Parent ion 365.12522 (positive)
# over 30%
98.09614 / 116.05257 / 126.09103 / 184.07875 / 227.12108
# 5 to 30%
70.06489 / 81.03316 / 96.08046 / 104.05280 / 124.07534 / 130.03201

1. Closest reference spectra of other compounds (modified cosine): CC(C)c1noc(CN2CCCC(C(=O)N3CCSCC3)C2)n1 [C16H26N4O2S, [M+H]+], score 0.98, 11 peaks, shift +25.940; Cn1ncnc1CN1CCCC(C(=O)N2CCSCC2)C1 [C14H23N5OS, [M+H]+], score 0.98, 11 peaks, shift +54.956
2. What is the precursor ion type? [M+H]+
3. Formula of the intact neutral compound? C14H19F3N4O2S
4. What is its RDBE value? 6
5. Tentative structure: O=C(C1CCCN(Cc2nnc(C(F)(F)F)o2)C1)N1CCSCC1
6. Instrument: Orbitrap ID-X
7. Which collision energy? NCE 60
